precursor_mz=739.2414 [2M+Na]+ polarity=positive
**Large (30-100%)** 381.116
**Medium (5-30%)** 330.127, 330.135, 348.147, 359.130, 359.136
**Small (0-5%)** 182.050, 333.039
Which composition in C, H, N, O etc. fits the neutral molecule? C18H19FN4OS
MS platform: Bruker timsTOF Pro 2
Collision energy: 20 eV
CCS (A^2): 257.9
